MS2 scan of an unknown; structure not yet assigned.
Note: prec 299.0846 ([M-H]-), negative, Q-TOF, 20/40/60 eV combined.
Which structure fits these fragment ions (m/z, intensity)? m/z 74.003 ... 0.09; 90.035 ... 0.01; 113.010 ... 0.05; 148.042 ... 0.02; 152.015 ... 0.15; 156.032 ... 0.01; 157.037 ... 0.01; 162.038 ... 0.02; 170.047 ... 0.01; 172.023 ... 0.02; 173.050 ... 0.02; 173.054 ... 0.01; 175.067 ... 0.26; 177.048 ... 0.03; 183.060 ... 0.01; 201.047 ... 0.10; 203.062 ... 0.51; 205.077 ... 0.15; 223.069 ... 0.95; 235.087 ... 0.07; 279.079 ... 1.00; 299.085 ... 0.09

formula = C13H14F2N2O4
smiles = COCC1(C(=O)O)CCCN1C(=O)c1ncc(F)cc1F
